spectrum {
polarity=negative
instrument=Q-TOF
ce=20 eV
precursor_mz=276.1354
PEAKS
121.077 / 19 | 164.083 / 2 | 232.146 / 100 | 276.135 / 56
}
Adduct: [M-H]-. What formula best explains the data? C14H19N3O3. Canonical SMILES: Cc1nc(C)c(C(=O)N2CC(C)C(C(=O)O)C2)nc1C.
